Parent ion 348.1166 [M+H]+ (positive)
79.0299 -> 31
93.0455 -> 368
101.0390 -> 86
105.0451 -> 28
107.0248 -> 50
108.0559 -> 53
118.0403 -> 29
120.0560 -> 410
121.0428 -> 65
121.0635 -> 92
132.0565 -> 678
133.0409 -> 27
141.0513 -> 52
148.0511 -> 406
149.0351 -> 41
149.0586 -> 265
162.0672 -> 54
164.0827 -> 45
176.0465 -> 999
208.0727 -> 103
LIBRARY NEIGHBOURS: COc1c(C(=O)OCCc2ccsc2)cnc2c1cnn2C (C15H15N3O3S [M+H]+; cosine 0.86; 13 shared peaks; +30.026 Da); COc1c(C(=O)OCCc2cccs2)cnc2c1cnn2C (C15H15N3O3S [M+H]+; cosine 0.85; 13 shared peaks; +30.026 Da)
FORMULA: C17H15F2N3O3
SMILES: O(C)c1c(C(=O)OCCc2ccc(F)c(F)c2)cnc2c1cnn2C
INSTRUMENT: Bruker timsTOF Pro 2
COLLISION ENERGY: 60 eV
CCS: 174.5
